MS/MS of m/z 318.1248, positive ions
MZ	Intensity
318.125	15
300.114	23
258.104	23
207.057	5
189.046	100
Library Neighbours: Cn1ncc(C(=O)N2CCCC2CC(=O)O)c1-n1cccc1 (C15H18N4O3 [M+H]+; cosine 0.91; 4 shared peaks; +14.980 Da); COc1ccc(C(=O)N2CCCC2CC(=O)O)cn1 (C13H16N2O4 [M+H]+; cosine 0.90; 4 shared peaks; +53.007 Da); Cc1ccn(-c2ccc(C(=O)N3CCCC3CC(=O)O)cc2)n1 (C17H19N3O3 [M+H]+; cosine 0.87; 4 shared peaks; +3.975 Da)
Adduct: [M+H]+
Formula: C16H16FN3O3
Precursor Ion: C16H17FN3O3+
Fragments: 300.114 C16H15FN3O2+; 258.104 C14H13FN3O+; 189.046 C10H6FN2O+
Smiles: O=C(O)CC1CCCN1C(=O)c1cnn(-c2ccccc2F)c1
Instrument: Bruker timsTOF Pro 2
Collision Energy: 20 eV
Ccs: 173.1
